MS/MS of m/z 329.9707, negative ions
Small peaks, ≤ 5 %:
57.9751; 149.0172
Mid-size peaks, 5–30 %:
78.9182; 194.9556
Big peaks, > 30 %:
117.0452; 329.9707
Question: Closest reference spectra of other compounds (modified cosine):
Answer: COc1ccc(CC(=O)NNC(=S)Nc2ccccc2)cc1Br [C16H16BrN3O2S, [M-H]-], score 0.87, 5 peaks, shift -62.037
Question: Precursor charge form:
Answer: [M-H]-
Question: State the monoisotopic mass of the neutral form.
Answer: 330.9779
Question: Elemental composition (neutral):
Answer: C14H10BrN3S
Question: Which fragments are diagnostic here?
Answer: 78.9182 = bromide
Question: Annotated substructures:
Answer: aniline nitrogen, benzene ring, aryl bromide
Question: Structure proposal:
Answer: c1cccc(Nc2nnc(-c3ccc(Br)cc3)s2)c1
Question: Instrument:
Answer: Orbitrap ID-X
Question: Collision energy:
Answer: merged NCE 20/45/60
